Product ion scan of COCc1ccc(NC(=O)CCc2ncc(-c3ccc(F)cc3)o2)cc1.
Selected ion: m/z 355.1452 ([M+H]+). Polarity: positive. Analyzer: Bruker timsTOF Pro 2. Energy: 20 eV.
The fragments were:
176.0514 8
218.0620 100
337.1358 6
355.1460 16
CCS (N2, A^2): 194.7
